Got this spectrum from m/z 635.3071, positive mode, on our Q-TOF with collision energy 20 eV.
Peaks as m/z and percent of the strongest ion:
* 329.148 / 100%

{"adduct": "[2M+Na]+", "formula": "C16H22N2O4", "fragments": "329.148 C16H22N2NaO4+"}
